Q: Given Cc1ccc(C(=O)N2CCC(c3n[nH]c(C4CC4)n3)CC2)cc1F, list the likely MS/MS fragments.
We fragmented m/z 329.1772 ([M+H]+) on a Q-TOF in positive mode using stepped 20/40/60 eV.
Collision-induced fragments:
83.029:10 109.045:64[C7H6F+] 137.040:100[C8H6FO+] 191.130:3[C10H15N4+] 329.178:71[C18H22FN4O+]
Ion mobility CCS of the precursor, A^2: 178.3
